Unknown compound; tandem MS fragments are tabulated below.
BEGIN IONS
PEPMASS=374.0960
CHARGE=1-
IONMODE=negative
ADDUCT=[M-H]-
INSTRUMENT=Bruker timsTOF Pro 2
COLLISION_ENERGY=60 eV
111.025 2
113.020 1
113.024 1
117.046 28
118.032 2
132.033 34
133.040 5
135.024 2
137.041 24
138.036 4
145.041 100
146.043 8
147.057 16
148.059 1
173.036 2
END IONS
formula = C18H15F2N3O4
groups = carboxylic acid; amide; benzene ring; imidazole; aryl fluoride
smiles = O=C(O)CC(NC(=O)Cn1c(=O)[nH]c2ccccc21)c1ccc(F)cc1F
